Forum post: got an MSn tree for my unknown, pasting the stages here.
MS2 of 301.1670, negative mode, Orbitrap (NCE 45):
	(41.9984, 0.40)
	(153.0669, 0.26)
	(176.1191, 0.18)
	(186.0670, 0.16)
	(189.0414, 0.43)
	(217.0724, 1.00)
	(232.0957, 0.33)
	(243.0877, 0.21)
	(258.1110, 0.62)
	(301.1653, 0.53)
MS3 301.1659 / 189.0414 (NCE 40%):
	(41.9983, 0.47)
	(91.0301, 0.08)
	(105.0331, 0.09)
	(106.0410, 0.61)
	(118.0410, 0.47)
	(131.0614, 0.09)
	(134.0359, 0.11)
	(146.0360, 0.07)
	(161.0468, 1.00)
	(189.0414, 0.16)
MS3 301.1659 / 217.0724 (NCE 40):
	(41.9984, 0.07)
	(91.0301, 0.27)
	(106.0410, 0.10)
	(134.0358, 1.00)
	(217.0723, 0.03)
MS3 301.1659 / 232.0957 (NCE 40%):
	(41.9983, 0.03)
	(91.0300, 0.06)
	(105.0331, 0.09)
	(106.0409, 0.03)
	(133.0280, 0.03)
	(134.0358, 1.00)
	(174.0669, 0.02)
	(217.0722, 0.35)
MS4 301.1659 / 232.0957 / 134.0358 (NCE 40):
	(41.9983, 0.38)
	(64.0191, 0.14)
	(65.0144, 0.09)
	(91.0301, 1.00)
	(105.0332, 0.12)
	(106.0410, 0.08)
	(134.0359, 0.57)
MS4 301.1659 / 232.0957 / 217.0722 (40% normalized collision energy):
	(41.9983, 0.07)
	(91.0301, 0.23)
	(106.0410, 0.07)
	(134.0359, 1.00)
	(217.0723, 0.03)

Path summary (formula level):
C16H21N4O2-, minus C8H16 gives C8H5N4O2-
C16H21N4O2-, minus C6H12 gives C10H9N4O2-
C16H21N4O2-, minus C5H9 gives C11H12N4O2-, minus C5H8NO gives C6H4N3O-
C16H21N4O2-, minus C5H9 gives C11H12N4O2-, minus CH3 gives C10H9N4O2-
Selected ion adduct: [M-H]-. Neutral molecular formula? C16H22N4O2. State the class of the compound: Amino acids, peptides, and analogues. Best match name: Aurantiamine. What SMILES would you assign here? C=CC(C)(C)c1[nH]cnc1C=C1NC(=O)C(C(C)C)NC1=O. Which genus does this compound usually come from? Penicillium.
